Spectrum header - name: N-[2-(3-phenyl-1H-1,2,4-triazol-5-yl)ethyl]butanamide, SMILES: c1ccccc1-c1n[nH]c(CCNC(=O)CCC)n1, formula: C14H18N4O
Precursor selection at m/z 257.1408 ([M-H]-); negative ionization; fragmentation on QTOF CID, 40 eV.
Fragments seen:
strong (>30%): 158.072 [C9H8N3-] 187.099 [C10H11N4-]
medium (5-30%): 115.044 157.065
weak (<5%): 130.066 170.072 [C10H8N3-]
